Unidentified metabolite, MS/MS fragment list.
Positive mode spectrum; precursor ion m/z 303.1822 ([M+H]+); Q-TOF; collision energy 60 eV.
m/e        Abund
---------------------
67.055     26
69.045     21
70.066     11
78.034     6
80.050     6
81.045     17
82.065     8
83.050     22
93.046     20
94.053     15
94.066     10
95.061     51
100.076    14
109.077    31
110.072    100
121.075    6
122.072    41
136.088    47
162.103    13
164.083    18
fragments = 136.088 C7H10N3+, 110.072 C5H8N3+, 95.061 C5H7N2+
formula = C16H22N4O2
rdbe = 8
groups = amide, aniline nitrogen, pyrimidine
smiles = Cc1nccc(NC2COCCC2NC(=O)C2CC=CC2)n1
